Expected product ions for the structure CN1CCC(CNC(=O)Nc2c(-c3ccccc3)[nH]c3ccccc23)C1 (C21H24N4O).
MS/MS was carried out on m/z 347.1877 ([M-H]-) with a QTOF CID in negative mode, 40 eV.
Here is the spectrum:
205.0777;13 [C14H9N2-] 206.0845;13 [C14H10N2-] 207.0923;100 [C14H11N2-] 233.0727;10 [C15H9N2O-] 347.1886;8 [C21H23N4O-]
Collision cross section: 184.0
